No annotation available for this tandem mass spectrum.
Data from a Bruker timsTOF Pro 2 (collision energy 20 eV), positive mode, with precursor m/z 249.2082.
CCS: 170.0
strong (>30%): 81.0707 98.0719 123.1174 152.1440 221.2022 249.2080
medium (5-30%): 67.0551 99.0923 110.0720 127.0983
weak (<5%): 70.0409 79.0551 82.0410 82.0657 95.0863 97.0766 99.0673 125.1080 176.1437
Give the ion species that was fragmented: [M+H]+. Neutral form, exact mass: 248.2001. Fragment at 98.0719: C4H8N3+. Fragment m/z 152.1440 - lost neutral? C4H7N3. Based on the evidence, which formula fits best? C14H24N4. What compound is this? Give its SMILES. CCn1nncc1CNC1CC2(CCCCC2)C1.
